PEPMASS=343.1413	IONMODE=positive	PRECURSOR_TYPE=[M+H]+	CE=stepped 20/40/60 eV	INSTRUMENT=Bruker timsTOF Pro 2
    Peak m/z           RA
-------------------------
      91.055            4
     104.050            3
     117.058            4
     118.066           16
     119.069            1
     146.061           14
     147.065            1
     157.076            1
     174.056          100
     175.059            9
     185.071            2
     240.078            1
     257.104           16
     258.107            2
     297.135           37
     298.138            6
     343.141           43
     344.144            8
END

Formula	C17H18N4O4
Neutral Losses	CH2O2 (formic acid (or H2O + CO)) to 297.135
Smiles	c1(NC(=O)c2ccc3c(c2)CCC(=O)N3)cnn(C(C)(C)C(=O)O)c1
